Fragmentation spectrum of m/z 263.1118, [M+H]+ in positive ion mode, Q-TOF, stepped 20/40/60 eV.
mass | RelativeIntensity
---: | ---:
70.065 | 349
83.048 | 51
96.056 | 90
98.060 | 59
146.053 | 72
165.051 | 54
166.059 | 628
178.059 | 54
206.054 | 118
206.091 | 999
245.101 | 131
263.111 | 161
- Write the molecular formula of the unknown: C10H13F3N4O
- In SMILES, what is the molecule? O=C(CNC1CC1)Nc1ccn(CC(F)(F)F)n1
